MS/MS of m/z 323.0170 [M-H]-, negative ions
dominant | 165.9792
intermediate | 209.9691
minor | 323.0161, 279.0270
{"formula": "C13H12N2O4S2", "smiles": "O=C(O)C1COCCN1C(=O)c1cnc(-c2cccs2)s1", "instrument": "Bruker timsTOF Pro 2", "collision_energy": "20 eV", "ccs": "176.2"}
